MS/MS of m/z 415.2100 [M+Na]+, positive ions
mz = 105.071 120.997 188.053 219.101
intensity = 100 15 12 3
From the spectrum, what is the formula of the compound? C23H28N4O2. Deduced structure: Cc1ccc(CN(C)CCC(=O)Nc2c(C)n(C)n(-c3ccccc3)c2=O)cc1. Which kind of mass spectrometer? Bruker timsTOF Pro 2. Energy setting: 60 eV. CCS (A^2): 199.8.
